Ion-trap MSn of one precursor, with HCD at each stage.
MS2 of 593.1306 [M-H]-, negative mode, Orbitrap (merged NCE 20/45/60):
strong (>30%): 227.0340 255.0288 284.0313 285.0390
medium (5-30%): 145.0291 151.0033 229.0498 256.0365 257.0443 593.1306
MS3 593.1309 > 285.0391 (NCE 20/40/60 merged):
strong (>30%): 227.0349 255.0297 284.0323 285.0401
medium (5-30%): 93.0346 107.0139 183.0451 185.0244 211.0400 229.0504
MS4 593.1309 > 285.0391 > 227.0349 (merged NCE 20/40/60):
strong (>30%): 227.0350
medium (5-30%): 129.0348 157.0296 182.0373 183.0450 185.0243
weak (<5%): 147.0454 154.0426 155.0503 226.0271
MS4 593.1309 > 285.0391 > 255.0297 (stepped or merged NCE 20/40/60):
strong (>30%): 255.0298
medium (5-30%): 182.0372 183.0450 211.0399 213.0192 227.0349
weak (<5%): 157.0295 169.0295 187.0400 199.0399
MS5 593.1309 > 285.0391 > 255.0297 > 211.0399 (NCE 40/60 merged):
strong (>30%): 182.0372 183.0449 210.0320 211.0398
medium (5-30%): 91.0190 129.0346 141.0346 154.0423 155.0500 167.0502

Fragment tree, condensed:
C30H25O13- -(C15H16O7)-> C15H9O6- -(C2H2O2)-> C13H7O4-
C30H25O13- -(C15H16O7)-> C15H9O6- -(CH2O)-> C14H7O5- -(CO2)-> C13H7O3-
Provide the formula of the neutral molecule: C30H26O13. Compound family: Phenylpropanoids and polyketides > Flavonoids > Flavonoid glycosides. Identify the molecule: Tiliroside. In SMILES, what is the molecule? c1cc(C=CC(=O)OCC2OC(Oc3c(-c4ccc(O)cc4)oc4cc(O)cc(O)c4c3=O)C(O)C(O)C2O)ccc1O.
